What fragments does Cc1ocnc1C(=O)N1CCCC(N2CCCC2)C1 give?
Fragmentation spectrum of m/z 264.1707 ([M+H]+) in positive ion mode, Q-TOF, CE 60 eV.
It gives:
**major (>30%)** 110.024
**moderate (5-30%)** 68.014 84.082
CCS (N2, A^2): 157.6
